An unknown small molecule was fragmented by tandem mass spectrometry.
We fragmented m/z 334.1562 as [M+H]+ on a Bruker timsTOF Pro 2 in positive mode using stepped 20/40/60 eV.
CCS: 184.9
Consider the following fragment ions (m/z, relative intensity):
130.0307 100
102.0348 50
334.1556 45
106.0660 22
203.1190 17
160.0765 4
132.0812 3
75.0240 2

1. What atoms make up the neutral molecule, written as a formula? C20H19N3O2
2. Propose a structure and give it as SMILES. CCN(C(=O)c1ccc(C#N)cc1)C1CCN(c2ccccc2)C1=O
